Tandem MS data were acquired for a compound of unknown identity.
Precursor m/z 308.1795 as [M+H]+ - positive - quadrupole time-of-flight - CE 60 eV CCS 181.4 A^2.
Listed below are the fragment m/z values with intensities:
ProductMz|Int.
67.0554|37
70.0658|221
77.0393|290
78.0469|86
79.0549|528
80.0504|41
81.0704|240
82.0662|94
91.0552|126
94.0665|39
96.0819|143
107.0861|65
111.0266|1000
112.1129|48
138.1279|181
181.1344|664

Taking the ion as [M+H]+, the neutral mass is 308.1795 - 1.0073 = 307.1722 Da.
Against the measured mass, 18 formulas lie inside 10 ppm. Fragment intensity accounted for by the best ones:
C16H25N3OS +1.3 ppm, 100%
C13H26FN3O2S -2.5 ppm, 92%
C13H23F2N3O3 +4.8 ppm, 92%
C9H22FN9S +6.3 ppm, 100%
Product-ion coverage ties C16H25N3OS with C9H22FN9S; formula assigned as C16H25N3OS (+1.3 ppm, RDBE 6).
Peak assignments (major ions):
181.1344 C10H17N2O+, loss of C6H9NS
111.0266 C6H7S+, loss of C10H19N3O
81.0704 C6H9+, loss of C10H17N3OS
79.0549 C6H7+, loss of C10H19N3OS
77.0393 C6H5+, loss of C10H21N3OS
Assign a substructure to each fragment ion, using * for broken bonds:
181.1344 *C(=O)NC1CC2CCCC(C1)N2C
111.0266 *Cc1ccc(C)s1
Taken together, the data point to C12CCCC(CC(NC(=O)NCc3ccc(C)s3)C1)N2C (C16H25N3OS).
